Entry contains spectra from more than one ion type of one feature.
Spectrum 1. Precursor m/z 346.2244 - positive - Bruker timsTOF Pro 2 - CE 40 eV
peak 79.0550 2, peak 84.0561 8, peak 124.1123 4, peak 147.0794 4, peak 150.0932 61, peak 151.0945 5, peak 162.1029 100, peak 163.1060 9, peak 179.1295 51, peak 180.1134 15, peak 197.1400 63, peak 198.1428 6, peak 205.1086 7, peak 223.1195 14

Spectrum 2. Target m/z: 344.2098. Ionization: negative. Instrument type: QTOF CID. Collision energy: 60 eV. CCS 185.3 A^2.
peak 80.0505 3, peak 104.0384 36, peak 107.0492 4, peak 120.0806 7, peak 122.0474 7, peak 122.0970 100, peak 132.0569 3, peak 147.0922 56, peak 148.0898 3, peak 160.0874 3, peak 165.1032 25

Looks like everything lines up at 345.2171 from 346.2244 as [M+H]+, 345.2171 from 344.2098 as [M-H]- neutral.
FORMULA	C18H27N5O2
FRAGMENTS	from the [M-H]- precursor, 165.1032 C9H13N2O-, 147.0922 C9H11N2-, 122.0970 C8H12N-, 120.0806 C8H10N-, 104.0384 C6H4N2-
SMILES	CC(C)Cc1c[nH]c(C(=O)NCC2CC(c3nncn3C)CC2O)c1
